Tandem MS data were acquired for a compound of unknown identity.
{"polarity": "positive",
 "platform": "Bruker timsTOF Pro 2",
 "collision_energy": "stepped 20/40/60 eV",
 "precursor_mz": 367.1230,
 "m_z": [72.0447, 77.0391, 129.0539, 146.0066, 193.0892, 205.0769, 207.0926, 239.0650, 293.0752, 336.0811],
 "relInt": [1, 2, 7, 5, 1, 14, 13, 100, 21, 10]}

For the [M+H]+ case the neutral comes to 367.1230 - 1.0073 = 366.1157 Da.
formula_candidates=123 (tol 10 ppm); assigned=C19H18N4O2S; error=+1.8 ppm; rdbe=13
The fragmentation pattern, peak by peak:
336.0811 C18H14N3O2S+, loss of methylamine (CH5N)
293.0752 C17H13N2OS+, loss of C2H6N2O
239.0650 C14H11N2S+, loss of C5H8N2O2
207.0926 C14H11N2+, loss of C5H8N2O2S
205.0769 C14H9N2+, loss of C5H10N2O2S
146.0066 C8H4NS+, loss of C11H15N3O2
Q: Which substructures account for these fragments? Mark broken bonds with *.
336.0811 *C(=O)NC(=O)CCSc1nnc(-c2ccccc2)c2ccccc12
293.0752 *C(=O)CCSc1nnc(-c2ccccc2)c2ccccc12
239.0650 *Sc1nnc(-c2ccccc2)c2ccccc12
207.0926 *c1nnc(-c2ccccc2)c2ccccc12
Confirmed: CNC(=O)NC(=O)CCSc1nnc(-c2ccccc2)c2ccccc12 (C19H18N4O2S).
